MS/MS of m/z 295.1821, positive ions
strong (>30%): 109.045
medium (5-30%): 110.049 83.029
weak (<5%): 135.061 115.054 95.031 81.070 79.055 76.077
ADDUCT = [M+H]+
CANDIDATE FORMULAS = C16H23FN2O2 (+1.6 ppm), C13H24F2N2O3 (-2.3 ppm), C16H26N2OS (-6.0 ppm); 14 CHNOPSFCl formulas within 10 ppm
FORMULA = C16H23FN2O2
DIAGNOSTIC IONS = 109.045 = fluorobenzyl
GROUPS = alcohol, urea, benzene ring, aryl fluoride
SMILES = CC(CO)NC(=O)NCC1(c2ccc(F)cc2)CCCC1
INSTRUMENT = Bruker timsTOF Pro 2
COLLISION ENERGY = 60 eV
CCS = 164.9
